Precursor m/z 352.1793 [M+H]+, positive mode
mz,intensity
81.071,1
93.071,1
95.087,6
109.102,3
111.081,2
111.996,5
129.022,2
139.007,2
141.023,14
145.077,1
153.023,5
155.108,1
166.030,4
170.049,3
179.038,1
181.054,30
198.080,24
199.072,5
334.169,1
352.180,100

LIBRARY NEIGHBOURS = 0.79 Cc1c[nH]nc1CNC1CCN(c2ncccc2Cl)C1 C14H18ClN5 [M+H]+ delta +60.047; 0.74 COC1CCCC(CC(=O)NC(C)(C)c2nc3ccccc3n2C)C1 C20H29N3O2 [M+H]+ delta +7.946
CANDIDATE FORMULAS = C18H26ClN3O2 (+1.9 ppm), C17H31Cl2NO2 (-3.3 ppm), C16H22FN5O3 (+3.9 ppm), C13H26ClF4N3O (+5.6 ppm), C19H29NOS2 (+8.4 ppm); 42 CHNOPSFCl formulas within 10 ppm
FORMULA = C18H26ClN3O2
SMILES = CCC1CC(CC(=O)NC2CCN(c3ncccc3Cl)C2)CCO1
NAME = N-[1-(3-chloropyridin-2-yl)pyrrolidin-3-yl]-2-(2-ethyloxan-4-yl)acetamide
INSTRUMENT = Bruker timsTOF Pro 2
COLLISION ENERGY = 20/40/60 eV combined
CCS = 186.4
